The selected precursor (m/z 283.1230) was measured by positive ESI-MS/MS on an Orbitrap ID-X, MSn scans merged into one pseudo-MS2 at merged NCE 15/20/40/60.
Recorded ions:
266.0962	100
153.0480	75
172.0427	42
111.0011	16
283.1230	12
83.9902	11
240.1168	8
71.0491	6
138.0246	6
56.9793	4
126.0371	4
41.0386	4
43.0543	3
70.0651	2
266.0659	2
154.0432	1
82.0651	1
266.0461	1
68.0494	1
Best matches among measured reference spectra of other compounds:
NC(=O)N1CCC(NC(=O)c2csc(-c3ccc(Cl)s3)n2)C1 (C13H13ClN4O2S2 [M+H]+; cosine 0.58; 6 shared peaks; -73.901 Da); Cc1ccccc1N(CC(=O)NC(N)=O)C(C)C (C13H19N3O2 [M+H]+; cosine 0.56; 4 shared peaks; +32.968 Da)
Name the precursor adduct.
[M+H]+
Proposed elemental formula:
C12H18N4O2S
Formula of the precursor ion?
C12H19N4O2S+
Detected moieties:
amide, urea, pyrrolidine, thiazole
Structure, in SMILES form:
CC(C)c1nc(C(=O)NC2CCN(C(N)=O)C2)cs1
Name:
N-(1-carbamoylpyrrolidin-3-yl)-2-(propan-2-yl)-1,3-thiazole-4-carboxamide
